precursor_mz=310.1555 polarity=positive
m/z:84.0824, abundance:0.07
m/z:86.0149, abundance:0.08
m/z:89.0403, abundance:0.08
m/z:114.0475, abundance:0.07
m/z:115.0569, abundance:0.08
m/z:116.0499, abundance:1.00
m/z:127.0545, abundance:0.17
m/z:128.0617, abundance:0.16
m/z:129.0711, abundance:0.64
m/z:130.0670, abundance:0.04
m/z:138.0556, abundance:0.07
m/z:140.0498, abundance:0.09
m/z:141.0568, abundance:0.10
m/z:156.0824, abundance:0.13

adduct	[M+H]+
formula	C18H19N3O2
fragments	129.0711 C10H9+, 127.0545 C10H7+, 116.0499 C8H6N+
name	5-[({4H,6H,7H-pyrano[3,4-d][1,2]oxazol-3-yl}methyl)amino]-5,6,7,8-tetrahydronaphthalene-2-carbonitrile
smiles	N#Cc1ccc2c(c1)CCCC2NCc1noc2c1COCC2
instrument	Bruker timsTOF Pro 2
collision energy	60 eV
ccs	248.1
